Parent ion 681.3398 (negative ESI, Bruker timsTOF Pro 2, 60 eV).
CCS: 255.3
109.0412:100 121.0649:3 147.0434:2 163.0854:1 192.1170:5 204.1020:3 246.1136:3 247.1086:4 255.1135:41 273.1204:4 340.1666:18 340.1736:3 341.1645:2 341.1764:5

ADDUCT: [2M-H]-
FORMULA: C19H23N3O3
PRECURSOR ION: C38H45N6O6-
FRAGMENTS: 340.1666 C19H22N3O3-, 204.1020 C12H14NO2-, 109.0412 C5H5N2O-
SMILES: N1(C(=O)Cc2ccc(C)c(O)c2)CCCC(c2noc(C3CC3)n2)C1
